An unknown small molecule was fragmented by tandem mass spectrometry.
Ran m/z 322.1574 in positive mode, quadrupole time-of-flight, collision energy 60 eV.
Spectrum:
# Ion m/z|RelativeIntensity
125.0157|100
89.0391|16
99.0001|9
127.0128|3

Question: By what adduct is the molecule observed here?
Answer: [M+H]+
Question: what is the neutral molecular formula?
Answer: C18H24ClNO2
Question: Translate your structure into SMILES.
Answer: O=C(O)CCCN(Cc1ccc(Cl)cc1)CC1CC2CC2C1
Question: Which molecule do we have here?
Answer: 4-[({bicyclo[3.1.0]hexan-3-yl}methyl)[(4-chlorophenyl)methyl]amino]butanoic acid
